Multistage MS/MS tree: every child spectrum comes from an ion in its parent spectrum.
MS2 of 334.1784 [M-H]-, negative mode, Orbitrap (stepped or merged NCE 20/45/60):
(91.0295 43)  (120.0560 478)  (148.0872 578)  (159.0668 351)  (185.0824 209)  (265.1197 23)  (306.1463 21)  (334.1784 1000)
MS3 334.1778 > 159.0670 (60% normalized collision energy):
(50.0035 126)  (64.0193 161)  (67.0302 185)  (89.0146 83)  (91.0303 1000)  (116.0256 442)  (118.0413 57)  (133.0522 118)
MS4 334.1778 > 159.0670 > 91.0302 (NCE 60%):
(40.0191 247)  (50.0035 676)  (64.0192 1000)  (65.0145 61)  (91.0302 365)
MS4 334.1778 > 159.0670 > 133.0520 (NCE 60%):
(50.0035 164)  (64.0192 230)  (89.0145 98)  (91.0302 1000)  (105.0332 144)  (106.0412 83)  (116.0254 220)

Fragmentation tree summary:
C18H20N7- -(C10H13N3)-> C8H7N4- -(C3H4N2)-> C5H3N2-
C18H20N7- -(C10H13N3)-> C8H7N4- -(C2H2)-> C6H5N4-
Formula: C18H21N7
Smiles: c1nc(C2CCC2)cc(N2CCN(c3ncnc4cc[nH]c34)CC2)n1
